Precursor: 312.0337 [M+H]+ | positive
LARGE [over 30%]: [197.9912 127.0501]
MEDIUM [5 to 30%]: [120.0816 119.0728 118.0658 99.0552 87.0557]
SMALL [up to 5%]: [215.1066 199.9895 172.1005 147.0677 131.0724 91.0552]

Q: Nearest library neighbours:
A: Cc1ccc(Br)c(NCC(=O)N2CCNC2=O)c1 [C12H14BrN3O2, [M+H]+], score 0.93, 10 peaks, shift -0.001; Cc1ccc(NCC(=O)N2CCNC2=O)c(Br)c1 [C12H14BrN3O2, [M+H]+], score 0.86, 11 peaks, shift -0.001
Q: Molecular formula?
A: C12H14BrN3O2
Q: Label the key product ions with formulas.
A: 197.9912 C8H9BrN+; 127.0501 C5H7N2O2+; 119.0728 C8H9N+; 118.0658 C8H8N+; 87.0557 C3H7N2O+
Q: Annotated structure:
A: Cc1cc(NCC(=O)N2CCNC2=O)ccc1Br
Q: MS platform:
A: Bruker timsTOF Pro 2
Q: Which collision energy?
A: 40 eV
Q: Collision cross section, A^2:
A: 163.7
